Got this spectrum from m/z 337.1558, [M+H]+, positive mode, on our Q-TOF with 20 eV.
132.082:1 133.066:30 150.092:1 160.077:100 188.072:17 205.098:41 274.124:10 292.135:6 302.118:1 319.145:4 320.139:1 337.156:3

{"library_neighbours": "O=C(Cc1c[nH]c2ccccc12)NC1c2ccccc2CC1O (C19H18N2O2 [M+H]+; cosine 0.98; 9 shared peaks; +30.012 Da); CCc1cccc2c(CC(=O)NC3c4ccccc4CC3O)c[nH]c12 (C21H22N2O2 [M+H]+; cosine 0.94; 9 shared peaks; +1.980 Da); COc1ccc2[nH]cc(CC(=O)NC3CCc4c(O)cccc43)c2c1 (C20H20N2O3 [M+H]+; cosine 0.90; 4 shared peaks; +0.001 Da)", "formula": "C20H20N2O3", "fragments": "274.124 C19H16NO+, 205.098 C11H13N2O2+, 188.072 C11H10NO2+, 160.077 C10H10NO+, 133.066 C9H9O+", "smiles": "COc1ccc2[nH]cc(CC(=O)NC3c4ccccc4CC3O)c2c1"}
